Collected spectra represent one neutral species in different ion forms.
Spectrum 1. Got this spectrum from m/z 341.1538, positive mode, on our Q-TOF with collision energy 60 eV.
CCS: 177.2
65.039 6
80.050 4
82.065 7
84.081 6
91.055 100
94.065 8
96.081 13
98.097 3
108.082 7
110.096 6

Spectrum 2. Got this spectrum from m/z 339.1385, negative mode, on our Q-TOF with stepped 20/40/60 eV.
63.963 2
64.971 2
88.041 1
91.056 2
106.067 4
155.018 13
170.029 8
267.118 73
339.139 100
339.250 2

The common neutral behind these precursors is 340.1465 from 341.1538 as [M+H]+; 340.1458 from 339.1385 as [M-H]-.
{"formula": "C16H24N2O4S", "fragments": "from the [M-H]- precursor, 267.118 C13H19N2O2S-, 170.029 C7H8NO2S-, 155.018 C7H7O2S-, 106.067 C7H8N-", "smiles": "COCC(=O)N1CCCC(CNS(=O)(=O)c2ccc(C)cc2)C1"}
